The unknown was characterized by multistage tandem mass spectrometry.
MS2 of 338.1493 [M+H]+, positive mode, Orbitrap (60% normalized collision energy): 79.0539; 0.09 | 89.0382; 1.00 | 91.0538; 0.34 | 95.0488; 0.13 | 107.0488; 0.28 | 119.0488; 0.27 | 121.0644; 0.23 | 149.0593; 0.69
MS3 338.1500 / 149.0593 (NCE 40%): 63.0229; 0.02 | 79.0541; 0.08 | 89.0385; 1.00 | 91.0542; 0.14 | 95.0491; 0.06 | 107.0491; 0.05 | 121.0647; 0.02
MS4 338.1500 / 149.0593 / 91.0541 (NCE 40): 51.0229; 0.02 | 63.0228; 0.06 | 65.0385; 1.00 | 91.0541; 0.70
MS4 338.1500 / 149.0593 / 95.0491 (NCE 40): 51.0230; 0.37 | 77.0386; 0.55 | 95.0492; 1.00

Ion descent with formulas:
C19H20N3O3+, minus C10H11N3O gives C9H9O2+, minus C2H2O2 gives C7H7+
C19H20N3O3+, minus C10H11N3O gives C9H9O2+, minus C3H2O gives C6H7O+
{"formula": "C19H19N3O3", "name": "3-(methoxymethyl)-N-methyl-N-[(4-oxo-3,4-dihydroquinazolin-2-yl)methyl]benzamide", "smiles": "COCc1cccc(C(=O)N(C)Cc2nc(=O)c3ccccc3[nH]2)c1"}
